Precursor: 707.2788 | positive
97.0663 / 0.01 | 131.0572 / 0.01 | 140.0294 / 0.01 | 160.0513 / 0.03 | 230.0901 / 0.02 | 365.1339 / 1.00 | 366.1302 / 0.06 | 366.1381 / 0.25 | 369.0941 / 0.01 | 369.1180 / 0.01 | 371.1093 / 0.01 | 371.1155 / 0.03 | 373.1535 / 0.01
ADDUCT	[2M+Na]+
FORMULA	C16H18N6O3
FRAGMENTS	365.1339 C16H18N6NaO3+
SMILES	Cc1ccn2ncc(C(=O)N3CC(C)OC(c4nc(C)no4)C3)c2n1
INSTRUMENT	Bruker timsTOF Pro 2
COLLISION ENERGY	20/40/60 eV combined
CCS	255.5
